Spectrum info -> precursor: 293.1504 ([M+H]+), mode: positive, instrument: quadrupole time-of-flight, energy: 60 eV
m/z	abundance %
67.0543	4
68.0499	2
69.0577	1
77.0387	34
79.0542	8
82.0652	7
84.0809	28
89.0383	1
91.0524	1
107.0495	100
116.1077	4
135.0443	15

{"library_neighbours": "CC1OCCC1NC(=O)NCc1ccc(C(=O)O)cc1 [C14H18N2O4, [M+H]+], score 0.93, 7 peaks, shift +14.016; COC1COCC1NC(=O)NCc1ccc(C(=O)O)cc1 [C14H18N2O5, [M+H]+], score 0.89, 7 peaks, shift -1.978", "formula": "C15H20N2O4", "smiles": "COCC1CCN(C(=O)NCc2ccc(C(=O)O)cc2)C1"}
